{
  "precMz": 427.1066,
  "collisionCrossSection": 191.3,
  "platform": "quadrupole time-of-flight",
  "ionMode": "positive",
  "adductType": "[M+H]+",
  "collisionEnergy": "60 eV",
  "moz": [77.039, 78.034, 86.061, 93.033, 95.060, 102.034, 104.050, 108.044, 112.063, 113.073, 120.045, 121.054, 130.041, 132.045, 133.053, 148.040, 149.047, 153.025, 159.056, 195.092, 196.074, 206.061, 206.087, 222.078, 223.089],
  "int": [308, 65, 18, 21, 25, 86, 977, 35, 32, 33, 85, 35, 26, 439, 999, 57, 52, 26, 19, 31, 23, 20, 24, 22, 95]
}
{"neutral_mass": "426.0998", "formula": "C20H18N4O5S", "groups": "amide; nitrile; sulfonamide; benzene ring", "name": "2-(2-cyanophenoxy)-N-{4-[(3,4-dimethyl-1,2-oxazol-5-yl)sulfamoyl]phenyl}acetamide", "smiles": "Cc1noc(NS(=O)(=O)c2ccc(NC(=O)COc3ccccc3C#N)cc2)c1C"}
